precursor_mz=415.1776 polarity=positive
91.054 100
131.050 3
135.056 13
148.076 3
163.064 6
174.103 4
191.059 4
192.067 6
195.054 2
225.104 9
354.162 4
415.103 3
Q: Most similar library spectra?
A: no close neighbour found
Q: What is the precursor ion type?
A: [M+H]+
Q: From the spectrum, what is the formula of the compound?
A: C24H22N4O3
Q: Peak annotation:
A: 192.067 C10H10NO3+; 163.064 C9H9NO2+; 131.050 C9H7O+; 91.054 C7H7+
Q: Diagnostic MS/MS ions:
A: 91.054 = benzyl/tropylium
Q: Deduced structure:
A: c1ccccc1COC(=O)NC(C)c1ccc(C(=O)Nc2ccnc3[nH]ccc23)cc1
Q: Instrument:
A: Orbitrap ID-X
Q: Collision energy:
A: NCE 45
